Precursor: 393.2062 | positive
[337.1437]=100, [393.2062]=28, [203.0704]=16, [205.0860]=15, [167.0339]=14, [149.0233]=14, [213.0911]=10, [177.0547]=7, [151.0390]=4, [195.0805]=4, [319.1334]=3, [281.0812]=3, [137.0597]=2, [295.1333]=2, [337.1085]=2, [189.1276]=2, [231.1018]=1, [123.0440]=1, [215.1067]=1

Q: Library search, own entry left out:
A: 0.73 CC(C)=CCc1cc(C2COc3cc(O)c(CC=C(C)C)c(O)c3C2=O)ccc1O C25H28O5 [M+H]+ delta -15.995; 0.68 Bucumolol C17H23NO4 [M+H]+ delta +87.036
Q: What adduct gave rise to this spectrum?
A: [M+H]+
Q: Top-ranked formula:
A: C25H28O4
Q: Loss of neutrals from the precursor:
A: C4H8 (butene) to 337.1437
Q: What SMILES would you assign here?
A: c1cc(O)c(CC=C(C)C)c2c1C(=O)CC(c1ccc(O)c(CC=C(C)C)c1)O2
Q: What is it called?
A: Glabrol
Q: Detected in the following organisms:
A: Glycyrrhiza glabra, Sophora jaubertii, Sophora alopecuroides and 6 more
Q: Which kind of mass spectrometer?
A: Orbitrap ID-X
Q: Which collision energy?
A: NCE 20%
